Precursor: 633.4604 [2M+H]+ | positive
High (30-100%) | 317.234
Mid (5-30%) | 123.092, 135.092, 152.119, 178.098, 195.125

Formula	C18H28N4O
Groups	urea, pyrrolidine, pyrazole
Smiles	Cn1cc(C2CCN(C(=O)NCC3(C4CCC4)CCC3)C2)cn1
Instrument	Bruker timsTOF Pro 2
Collision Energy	stepped 20/40/60 eV
Ccs	262.6
